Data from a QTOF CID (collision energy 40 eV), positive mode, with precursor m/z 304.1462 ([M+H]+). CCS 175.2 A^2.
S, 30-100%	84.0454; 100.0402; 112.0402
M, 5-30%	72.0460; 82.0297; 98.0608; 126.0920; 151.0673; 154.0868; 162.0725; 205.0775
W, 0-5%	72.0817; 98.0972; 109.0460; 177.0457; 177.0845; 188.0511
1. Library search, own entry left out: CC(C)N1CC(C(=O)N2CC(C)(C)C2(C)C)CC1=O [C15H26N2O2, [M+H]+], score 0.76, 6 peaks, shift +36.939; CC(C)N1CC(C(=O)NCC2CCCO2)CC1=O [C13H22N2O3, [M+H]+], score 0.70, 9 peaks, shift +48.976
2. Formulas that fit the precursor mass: C7H20F2N7O2P (+1.7 ppm), C16H18FN3O2 (+2.0 ppm), C8H23ClFN7S (-6.3 ppm), C9H23FN3O5P (+9.9 ppm); 28 CHNOPSFCl formulas within 10 ppm
3. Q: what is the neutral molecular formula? C16H18FN3O2
4. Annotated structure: Cc1cc(-c2noc(CCC(=O)N3CC(C)C3)n2)ccc1F
5. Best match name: 3-[3-(4-fluoro-3-methylphenyl)-1,2,4-oxadiazol-5-yl]-1-(3-methylazetidin-1-yl)propan-1-one
